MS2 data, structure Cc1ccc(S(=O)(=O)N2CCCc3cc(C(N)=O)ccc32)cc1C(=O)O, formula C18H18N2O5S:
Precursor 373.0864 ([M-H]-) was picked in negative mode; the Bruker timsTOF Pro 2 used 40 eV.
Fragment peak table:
x 63.9621 int 0.02 annotation O2S-
x 90.0478 int 0.32 annotation C7H6-
x 106.0430 int 0.10 annotation C7H6O-
x 134.0372 int 0.06 annotation C8H6O2-
x 154.0091 int 1.00 annotation C7H6O2S-
x 170.0273 int 0.04 annotation C7H8NO2S-
x 174.0802 int 0.09 annotation C10H10N2O-
x 175.0878 int 0.12 annotation C10H11N2O-
CCS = 177.4
